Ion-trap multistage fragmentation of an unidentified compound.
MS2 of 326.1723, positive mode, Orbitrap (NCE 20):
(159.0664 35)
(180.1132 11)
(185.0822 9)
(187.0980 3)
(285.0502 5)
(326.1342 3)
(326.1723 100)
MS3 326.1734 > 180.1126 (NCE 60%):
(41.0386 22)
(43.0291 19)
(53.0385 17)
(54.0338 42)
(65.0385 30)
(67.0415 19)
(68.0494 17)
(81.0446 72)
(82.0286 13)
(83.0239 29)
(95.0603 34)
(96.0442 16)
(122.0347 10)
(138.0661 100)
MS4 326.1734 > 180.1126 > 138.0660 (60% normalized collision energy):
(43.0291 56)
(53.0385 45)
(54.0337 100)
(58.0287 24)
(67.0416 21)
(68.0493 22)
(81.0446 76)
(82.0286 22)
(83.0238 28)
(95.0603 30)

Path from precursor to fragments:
C16H20N7O+ -(C7H6N4)-> C9H14N3O+ -(C3H6)-> C6H8N3O+
Adduct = [M+H]+
Formula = C16H19N7O
Smiles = Cn1nc(C2CCN(c3nccc(C#N)n3)CC2)n(C2CC2)c1=O
